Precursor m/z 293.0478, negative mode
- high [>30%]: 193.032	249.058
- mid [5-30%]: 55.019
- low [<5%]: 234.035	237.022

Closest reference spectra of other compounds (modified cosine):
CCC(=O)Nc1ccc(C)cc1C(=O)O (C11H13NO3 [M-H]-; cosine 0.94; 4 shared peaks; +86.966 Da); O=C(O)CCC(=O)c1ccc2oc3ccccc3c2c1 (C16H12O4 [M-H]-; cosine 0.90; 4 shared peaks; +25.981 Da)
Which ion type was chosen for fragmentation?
[M-H]-
MolecularFormula:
C14H14O5S
Annotate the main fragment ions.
249.058 C13H13O3S-; 237.022 C11H9O4S-; 193.032 C10H9O2S-; 55.019 C3H3O-
So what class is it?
Organoheterocyclic compounds > Benzothiophenes > 1-benzothiophenes
Assigned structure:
COc1cc2cc(C(=O)CCC(=O)O)sc2cc1OC
Chemical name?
MSA-2
MS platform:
Orbitrap ID-X
CE:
NCE 15
